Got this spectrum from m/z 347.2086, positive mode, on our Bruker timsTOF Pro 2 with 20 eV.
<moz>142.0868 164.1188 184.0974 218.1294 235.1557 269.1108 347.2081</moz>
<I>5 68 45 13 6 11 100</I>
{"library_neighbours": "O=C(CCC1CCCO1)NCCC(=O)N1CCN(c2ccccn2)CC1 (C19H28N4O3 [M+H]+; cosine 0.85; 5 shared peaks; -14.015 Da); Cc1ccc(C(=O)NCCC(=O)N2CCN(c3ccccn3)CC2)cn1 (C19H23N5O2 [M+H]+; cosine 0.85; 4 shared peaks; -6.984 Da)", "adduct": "[M+H]+", "neutral_mass": "346.2005", "candidate_formulas": "C11H26N10OS (+0.4 ppm), C18H26N4O3 (+2.4 ppm), C16H28F2N4S (+3.0 ppm), C15H27F5N2O (-8.8 ppm); 26 CHNOPSFCl formulas within 10 ppm", "formula": "C18H26N4O3", "precursor_ion": "C18H27N4O3+", "groups": "amide, pyridine, piperazine", "smiles": "O=C(CC1CCCO1)NCCC(=O)N1CCN(c2ccccn2)CC1"}
